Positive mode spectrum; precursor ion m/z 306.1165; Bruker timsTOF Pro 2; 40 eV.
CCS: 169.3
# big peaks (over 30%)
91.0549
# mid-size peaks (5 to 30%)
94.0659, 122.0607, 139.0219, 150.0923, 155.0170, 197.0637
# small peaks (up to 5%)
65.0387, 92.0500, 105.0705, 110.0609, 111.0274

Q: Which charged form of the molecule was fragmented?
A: [M+H]+
Q: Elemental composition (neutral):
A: C16H19NO3S
Q: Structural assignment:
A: Cc1cccc(S(=O)(=O)CCCn2ccc(C)cc2=O)c1
